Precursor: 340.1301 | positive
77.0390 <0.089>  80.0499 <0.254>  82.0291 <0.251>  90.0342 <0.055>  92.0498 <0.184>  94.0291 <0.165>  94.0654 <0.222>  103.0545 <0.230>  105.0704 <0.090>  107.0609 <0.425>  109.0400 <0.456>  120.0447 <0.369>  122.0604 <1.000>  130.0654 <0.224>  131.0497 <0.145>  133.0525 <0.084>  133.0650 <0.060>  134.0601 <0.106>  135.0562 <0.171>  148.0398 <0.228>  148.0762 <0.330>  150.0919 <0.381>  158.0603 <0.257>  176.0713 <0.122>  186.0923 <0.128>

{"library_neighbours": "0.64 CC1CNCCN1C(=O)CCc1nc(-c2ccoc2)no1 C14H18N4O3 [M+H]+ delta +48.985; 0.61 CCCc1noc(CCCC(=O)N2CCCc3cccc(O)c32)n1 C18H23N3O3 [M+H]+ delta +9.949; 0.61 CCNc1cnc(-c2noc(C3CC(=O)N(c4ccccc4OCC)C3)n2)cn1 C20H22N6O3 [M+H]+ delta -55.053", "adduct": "[M+H]+", "candidate_formulas": "C18H17N3O4 (+2.7 ppm), C16H19F2N3OS (+3.3 ppm), C18H20ClF2NO (+7.9 ppm); 61 CHNOPSFCl formulas within 10 ppm", "formula": "C18H17N3O4", "rdbe": "12", "smiles": "c1(-c2noc(CCC(=O)N3CCCc4cccc(O)c43)n2)ccoc1", "instrument": "Bruker timsTOF Pro 2", "collision_energy": "60 eV", "ccs": "179.5"}
